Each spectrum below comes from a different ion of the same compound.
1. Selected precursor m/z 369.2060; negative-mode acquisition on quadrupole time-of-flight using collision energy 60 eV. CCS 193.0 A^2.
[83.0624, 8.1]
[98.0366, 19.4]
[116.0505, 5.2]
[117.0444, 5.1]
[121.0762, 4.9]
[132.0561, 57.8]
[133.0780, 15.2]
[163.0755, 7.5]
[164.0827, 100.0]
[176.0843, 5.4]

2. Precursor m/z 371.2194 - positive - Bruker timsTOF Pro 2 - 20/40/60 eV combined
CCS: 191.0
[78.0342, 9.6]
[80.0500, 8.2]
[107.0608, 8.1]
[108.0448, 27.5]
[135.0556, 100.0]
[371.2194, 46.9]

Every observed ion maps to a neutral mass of 370.2133 from 369.2060 as [M-H]-; 370.2121 from 371.2194 as [M+H]+.
1. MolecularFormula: C19H26N6O2
2. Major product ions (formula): from the [M-H]- precursor, 176.0843 C9H10N3O-, 164.0827 C8H10N3O-, 132.0561 C7H6N3-, 116.0505 C8H6N-, 98.0366 C3H4N3O-
3. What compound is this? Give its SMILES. CNc1ncccc1C(=O)N1CCC(C2CC2)C1c1n[nH]c(=O)n1C(C)C
